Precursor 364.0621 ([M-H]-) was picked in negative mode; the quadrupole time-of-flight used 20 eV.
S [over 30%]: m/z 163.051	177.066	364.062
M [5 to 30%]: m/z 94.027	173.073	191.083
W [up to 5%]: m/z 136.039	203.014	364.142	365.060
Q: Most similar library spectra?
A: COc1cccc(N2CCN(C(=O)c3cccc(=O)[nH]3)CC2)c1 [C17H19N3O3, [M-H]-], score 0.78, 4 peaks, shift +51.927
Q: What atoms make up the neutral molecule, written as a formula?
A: C17H17Cl2N3O2
Q: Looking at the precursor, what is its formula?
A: C17H16Cl2N3O2-
Q: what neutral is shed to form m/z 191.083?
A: C7H5Cl2N
Q: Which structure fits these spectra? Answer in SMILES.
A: CC1CN(c2cc(Cl)ccc2Cl)CCN1C(=O)c1cccc(=O)[nH]1
